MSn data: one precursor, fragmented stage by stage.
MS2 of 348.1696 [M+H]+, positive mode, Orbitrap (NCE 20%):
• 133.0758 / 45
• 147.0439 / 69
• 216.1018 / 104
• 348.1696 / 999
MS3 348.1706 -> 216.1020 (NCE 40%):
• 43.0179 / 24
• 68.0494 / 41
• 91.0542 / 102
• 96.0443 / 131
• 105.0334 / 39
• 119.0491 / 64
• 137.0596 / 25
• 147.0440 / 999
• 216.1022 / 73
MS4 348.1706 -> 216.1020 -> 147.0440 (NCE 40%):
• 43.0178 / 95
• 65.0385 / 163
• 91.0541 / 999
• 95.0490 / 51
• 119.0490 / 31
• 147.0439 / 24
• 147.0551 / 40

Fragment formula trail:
C21H22N3O2+ -(C8H8N2)-> C13H14NO2+ -(C4H7N)-> C9H7O2+
Question: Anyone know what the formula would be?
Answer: C21H21N3O2
Question: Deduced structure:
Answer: CC(=O)c1ccc(C(=O)N2CCC(n3c(C)nc4ccccc43)C2)cc1
